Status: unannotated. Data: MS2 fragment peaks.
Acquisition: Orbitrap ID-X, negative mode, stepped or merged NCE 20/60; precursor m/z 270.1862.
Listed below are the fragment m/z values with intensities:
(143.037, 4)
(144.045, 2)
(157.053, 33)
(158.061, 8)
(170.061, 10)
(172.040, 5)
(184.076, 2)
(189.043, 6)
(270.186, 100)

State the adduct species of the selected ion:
[M-H]-
Neutral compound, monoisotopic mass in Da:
271.1936
Precursor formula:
C18H24NO-
Fragment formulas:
170.061 C11H8NO-; 158.061 C10H8NO-; 157.053 C10H7NO-; 143.037 C9H5NO-
Fragment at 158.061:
C10H8NO-
What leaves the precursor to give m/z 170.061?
C7H16
State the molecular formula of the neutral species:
C18H25NO
What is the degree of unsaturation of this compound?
7
How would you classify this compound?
Quinolines and derivatives
Substructures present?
benzene ring; pyridine; long alkyl chain
Assigned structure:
CCCCCCCCCc1cc(=O)c2ccccc2[nH]1
What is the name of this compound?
2-Nonylquinolin-4(1h)-One
